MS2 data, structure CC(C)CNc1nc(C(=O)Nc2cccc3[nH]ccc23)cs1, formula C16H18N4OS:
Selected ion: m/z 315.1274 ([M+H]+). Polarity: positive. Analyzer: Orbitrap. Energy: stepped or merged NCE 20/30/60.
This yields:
HIGH (> 30 %): 201.0691 57.0696 315.1272. MID (5–30 %): 217.0430 99.0008 71.9899 297.1169. LOW (≤ 5 %): 183.0587 122.0836 155.0631.
